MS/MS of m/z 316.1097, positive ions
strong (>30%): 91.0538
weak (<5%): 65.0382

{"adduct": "[M+H]+", "neutral_mass": "315.1026", "candidate_formulas": "C18H18ClNO2 (-0.6 ppm), C10H22ClN3O4S (+1.5 ppm), C13H19Cl2N5 (+2.1 ppm), C11H15ClFN7O (+4.3 ppm); 24 CHNOPSFCl formulas within 5 ppm", "formula": "C18H18ClNO2", "fragments": "91.0538 C7H7+", "smiles": "O=C(O)C1CN(Cc2ccccc2)CC1c1ccc(Cl)cc1", "instrument": "Orbitrap ID-X", "collision_energy": "NCE 60"}
